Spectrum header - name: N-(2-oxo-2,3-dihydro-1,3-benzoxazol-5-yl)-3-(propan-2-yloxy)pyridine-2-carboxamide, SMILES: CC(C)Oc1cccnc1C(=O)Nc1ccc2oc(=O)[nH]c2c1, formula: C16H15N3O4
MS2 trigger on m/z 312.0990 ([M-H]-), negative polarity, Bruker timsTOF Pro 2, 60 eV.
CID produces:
[91.0305:0.08; 119.0254:0.05; 148.0276:1.00; 149.0359:0.58; 159.0191:0.26; 175.0153:0.24]
